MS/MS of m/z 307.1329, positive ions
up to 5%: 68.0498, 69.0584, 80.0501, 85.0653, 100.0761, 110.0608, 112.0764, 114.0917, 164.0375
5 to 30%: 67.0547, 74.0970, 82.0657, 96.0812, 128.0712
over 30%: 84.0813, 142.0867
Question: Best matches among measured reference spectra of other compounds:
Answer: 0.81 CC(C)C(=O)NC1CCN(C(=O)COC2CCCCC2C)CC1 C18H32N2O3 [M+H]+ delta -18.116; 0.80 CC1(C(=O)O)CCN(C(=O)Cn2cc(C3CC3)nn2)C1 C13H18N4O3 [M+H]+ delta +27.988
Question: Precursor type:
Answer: [M+H]+
Question: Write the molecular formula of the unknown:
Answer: C12H22N2O5S
Question: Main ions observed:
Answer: 142.0867 C7H12NO2+, 96.0812 C6H10N+, 84.0813 C5H10N+, 82.0657 C5H8N+, 74.0970 C4H12N+
Question: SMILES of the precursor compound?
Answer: C(C)N(CC)S(=O)(=O)CC(=O)N1CCC(C)(C(=O)O)C1
Question: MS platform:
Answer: Bruker timsTOF Pro 2
Question: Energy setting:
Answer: 60 eV
Question: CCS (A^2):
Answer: 168.8
